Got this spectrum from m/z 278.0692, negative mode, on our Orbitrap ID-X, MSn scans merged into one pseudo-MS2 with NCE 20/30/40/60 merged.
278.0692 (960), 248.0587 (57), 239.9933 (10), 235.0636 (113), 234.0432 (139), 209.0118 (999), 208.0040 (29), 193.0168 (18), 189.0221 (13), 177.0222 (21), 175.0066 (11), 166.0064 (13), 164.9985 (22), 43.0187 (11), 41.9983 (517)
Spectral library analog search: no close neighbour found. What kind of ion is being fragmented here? [M-H]-. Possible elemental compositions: C9H12F3N5S (-0.3 ppm), C7H15F2NO8 (-0.3 ppm), C13H14ClN3O2 (-3.5 ppm), C14H17NOS2 (+4.7 ppm); 17 CHNOPSFCl formulas within 5 ppm. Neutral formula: C13H14ClN3O2. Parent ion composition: C13H13ClN3O2-. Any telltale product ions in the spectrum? 41.9983 = cyanate. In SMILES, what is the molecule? N1=C(N2CCOCC2)CN(c2ccc(Cl)cc2)C1=O. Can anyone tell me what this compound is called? Imepitoin.
